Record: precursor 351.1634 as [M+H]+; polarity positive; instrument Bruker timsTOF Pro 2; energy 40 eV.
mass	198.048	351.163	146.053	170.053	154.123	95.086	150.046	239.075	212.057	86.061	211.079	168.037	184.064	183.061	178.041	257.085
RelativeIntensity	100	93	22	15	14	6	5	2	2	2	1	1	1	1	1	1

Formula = C17H20F2N4O2
Groups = amide; pyridine
Smiles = O=C(c1ccc2nnc(C(F)F)n2c1)N1CCOCC2(CCCC2)C1
